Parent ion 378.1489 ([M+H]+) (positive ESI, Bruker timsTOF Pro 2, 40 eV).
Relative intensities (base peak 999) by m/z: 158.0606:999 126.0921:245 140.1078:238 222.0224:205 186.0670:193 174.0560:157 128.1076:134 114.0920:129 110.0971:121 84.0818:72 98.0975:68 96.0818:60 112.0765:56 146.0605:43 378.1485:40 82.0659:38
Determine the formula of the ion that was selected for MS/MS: C18H24N3O4S+. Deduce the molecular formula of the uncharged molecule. C18H23N3O4S. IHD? 9. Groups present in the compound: tertiary amine; sulfonamide; benzene ring; morpholine. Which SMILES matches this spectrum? Cc1nc(-c2ccc(S(=O)(=O)NCC3CN(C4CC4)CCO3)cc2)co1.
